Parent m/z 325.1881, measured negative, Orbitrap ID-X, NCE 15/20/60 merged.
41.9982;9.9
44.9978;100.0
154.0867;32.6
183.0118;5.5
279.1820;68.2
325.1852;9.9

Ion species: [M+HCOO]-
Formula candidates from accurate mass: C14H24N4O2 (-0.1 ppm), C11H25FN4O3 (-4.2 ppm), C13H28O6 (+4.7 ppm); 4 CHNOPSFCl formulas within 5 ppm
Top-ranked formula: C14H24N4O2
Fragment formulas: 279.1820 C14H23N4O2-; 154.0867 C8H12NO2-; 41.9982 CNO-
Can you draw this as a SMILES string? CCc1nn(C)cc1NC(=O)NCC1(O)CCCCC1
